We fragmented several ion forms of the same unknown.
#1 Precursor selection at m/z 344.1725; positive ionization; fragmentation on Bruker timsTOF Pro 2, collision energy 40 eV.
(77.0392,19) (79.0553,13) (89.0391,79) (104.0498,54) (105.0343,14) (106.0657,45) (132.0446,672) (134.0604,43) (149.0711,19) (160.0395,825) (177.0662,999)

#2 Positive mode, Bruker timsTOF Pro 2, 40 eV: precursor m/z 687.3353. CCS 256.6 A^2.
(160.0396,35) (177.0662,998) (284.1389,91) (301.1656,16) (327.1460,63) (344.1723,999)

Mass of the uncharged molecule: 343.1652 from 344.1725 as [M+H]+, 343.1640 from 687.3353 as [2M+H]+.
formula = C17H21N5O3
fragments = from the [2M+H]+ precursor, 344.1723 C17H22N5O3+, 327.1460 C17H19N4O3+, 284.1389 C16H18N3O2+, 177.0662 C9H9N2O2+, 160.0396 C9H6NO2+
smiles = c1(C(=O)N2CCC(c3nc(C)no3)CC2)ccc(CNC(N)=O)cc1
